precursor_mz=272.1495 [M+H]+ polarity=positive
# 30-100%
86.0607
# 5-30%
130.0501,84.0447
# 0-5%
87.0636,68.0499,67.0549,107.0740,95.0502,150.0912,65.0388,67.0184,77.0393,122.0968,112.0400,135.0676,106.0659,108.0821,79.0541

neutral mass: 271.1420
formula: C13H21NO5
smiles: COC1(CC(=O)N2CCOCC2CC(=O)O)CCC1
instrument: Bruker timsTOF Pro 2
collision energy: 60 eV
ccs: 158.5
